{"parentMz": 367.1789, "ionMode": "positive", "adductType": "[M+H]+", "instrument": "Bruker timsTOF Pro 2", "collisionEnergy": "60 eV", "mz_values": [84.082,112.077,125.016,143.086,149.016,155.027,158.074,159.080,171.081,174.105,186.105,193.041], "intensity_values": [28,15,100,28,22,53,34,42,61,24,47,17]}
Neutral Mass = 366.1710
Precursor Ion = C19H28ClN2O3+
Fragments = 171.081 C12H11O+, 159.080 C11H11O+, 155.027 C8H8ClO+, 125.016 C7H6Cl+, 84.082 C5H10N+
Diagnostic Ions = 125.016 = chlorobenzyl
Formula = C19H27ClN2O3
Rdbe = 7
Groups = amide, methoxy, primary amine, benzene ring, aryl chloride
Smiles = COc1ccc(Cl)cc1C1(CNC(=O)C2CCCC2N)CCOCC1
